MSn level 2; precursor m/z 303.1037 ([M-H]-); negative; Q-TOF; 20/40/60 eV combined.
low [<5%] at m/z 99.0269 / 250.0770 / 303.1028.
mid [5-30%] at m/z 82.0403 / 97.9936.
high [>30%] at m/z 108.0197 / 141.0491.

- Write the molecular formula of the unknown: C13H16N6OS
- Structure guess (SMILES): CCCc1csc(NC(=O)Nc2ccn(CCC#N)n2)n1
- Substance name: 1-[1-(2-cyanoethyl)-1H-pyrazol-3-yl]-3-(4-propyl-1,3-thiazol-2-yl)urea
